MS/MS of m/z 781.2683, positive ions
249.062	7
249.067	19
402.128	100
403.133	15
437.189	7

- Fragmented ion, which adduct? [2M+Na]+
- What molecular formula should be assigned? C18H25N3O2S2
- Determine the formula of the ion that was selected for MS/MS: C36H50N6NaO4S4+
- In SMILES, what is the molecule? CCC(C)(NS(=O)(=O)c1ccc2c(c1)N(C)CCC2)c1nc(C)cs1
- Name: 1-methyl-N-[2-(4-methyl-1,3-thiazol-2-yl)butan-2-yl]-1,2,3,4-tetrahydroquinoline-7-sulfonamide
- Instrument: Bruker timsTOF Pro 2
- Collision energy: 40 eV
- Collision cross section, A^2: 275.3
